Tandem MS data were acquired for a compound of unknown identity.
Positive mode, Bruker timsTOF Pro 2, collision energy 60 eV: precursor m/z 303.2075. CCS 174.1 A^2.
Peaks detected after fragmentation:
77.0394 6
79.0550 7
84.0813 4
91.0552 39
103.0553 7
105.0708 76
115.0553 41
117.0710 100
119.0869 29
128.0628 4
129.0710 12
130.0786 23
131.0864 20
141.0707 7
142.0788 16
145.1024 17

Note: [M+H]+ assumed; M = 303.2075 - 1.0073 = 302.2002 Da.
Within 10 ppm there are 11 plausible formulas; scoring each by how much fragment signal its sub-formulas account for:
C18H26N2O2 +2.6 ppm, 100%
C11H23FN8O +7.7 ppm, 50%
C13H24F2N6 -9.4 ppm, 52%
C18H26N2O2 accounts for the largest share of fragment intensity and is selected (+2.6 ppm, RDBE 7).
Candidate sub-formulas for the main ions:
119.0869 C9H11+, loss of C9H16N2O2
117.0710 C9H9+, loss of C9H18N2O2
115.0553 C9H7+, loss of C9H20N2O2
105.0708 C8H9+, loss of C10H18N2O2
91.0552 C7H7+, loss of C11H20N2O2
Interpreted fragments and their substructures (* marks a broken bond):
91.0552 *c1ccc(C)cc1
The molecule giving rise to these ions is Cc1ccc(C2(C(=O)N3CCCC(N)C3)CCOCC2)cc1 (C18H26N2O2).
